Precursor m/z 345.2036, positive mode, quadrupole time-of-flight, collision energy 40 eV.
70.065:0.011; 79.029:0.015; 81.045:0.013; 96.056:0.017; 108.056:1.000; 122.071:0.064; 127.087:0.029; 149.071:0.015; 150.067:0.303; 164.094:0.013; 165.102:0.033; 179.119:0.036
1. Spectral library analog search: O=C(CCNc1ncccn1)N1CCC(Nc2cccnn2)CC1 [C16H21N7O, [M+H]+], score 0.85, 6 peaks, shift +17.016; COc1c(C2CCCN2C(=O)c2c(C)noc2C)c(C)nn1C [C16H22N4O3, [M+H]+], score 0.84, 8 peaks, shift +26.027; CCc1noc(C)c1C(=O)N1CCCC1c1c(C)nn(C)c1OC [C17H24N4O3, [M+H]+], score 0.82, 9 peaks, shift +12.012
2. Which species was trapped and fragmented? [M+H]+
3. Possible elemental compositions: C17H24N6O2 (+0.7 ppm), C11H30Cl2N8 (-2.1 ppm), C25H25F (+6.7 ppm), C12H30FN4O4P (-7.4 ppm); 37 CHNOPSFCl formulas within 10 ppm
4. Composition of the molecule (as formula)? C17H24N6O2
5. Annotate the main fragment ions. 150.067 C7H8N3O+, 122.071 C6H8N3+, 108.056 C5H6N3+
6. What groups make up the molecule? amide; methoxy; pyrrolidine; pyrazole; pyrimidine
7. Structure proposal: COc1c(C2CCCN2C(=O)CCNc2ncccn2)c(C)nn1C
